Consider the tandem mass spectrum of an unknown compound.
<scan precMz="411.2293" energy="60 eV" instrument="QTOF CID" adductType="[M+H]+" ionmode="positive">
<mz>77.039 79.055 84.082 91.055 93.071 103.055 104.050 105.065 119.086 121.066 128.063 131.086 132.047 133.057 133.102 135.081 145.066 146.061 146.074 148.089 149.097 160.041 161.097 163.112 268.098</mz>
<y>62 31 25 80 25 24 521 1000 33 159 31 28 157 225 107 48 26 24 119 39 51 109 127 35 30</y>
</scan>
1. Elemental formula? C24H30N2O4
2. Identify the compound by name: N-[3-(3-hydroxypiperidine-1-carbonyl)phenyl]-2-[5-methyl-2-(propan-2-yl)phenoxy]acetamide
3. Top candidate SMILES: Cc1ccc(C(C)C)c(OCC(=O)Nc2cccc(C(=O)N3CCCC(O)C3)c2)c1
